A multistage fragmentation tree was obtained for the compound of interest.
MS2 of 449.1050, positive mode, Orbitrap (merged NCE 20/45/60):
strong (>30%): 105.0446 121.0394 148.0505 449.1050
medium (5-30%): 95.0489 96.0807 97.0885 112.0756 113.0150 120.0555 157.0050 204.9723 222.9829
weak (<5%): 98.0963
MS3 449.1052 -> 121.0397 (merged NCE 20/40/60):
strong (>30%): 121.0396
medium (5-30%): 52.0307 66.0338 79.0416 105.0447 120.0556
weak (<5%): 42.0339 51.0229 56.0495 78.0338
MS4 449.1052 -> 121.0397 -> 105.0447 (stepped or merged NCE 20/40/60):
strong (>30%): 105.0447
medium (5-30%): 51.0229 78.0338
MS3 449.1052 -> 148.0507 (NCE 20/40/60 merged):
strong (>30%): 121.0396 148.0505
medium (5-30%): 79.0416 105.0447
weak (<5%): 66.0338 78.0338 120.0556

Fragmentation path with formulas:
C20H22ClN4O4S+ -(C13H16ClNO3S)-> C7H6N3O+
1. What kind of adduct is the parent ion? [M+H]+
2. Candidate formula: C20H21ClN4O4S
3. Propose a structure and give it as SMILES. COc1ccc(Cl)cc1S(=O)(=O)NC1(c2nc(-c3ccncc3)no2)CCCCC1
